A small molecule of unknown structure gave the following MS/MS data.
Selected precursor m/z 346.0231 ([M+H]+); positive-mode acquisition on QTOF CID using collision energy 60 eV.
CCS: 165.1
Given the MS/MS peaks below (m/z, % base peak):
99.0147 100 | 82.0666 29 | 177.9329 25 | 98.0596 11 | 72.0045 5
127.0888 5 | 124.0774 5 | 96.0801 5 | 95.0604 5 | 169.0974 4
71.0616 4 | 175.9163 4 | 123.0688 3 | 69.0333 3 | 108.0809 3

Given [M+H]+, one obtains M = 346.0231 - 1.0073 = 345.0158 Da.
The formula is C12H16BrN3O2S (+3.4 ppm, RDBE 6).
The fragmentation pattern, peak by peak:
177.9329 C4H5BrNS+, loss of C8H12N2O2
127.0888 C6H11N2O+, loss of C6H6BrNOS
124.0774 C7H10NO+, loss of C5H7BrN2OS
99.0147 C4H5NS+, loss of C8H12BrN2O2
98.0596 C5H8NO+, loss of C7H9BrN2OS
96.0801 C6H10N+, loss of C6H7BrN2O2S
82.0666 C5H8N+, loss of C7H9BrN2O2S
Suggested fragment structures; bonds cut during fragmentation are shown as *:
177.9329 *Nc1cscc1Br
127.0888 *NCCC1CC(=O)N(*)C1
124.0774 *CCC1CC(=O)N(C)C1
99.0147 *Nc1cscc1*
We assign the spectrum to 1-(4-bromothiophen-3-yl)-3-[2-(1-methyl-5-oxopyrrolidin-3-yl)ethyl]urea, formula C12H16BrN3O2S, SMILES CN1CC(CCNC(=O)Nc2cscc2Br)CC1=O.
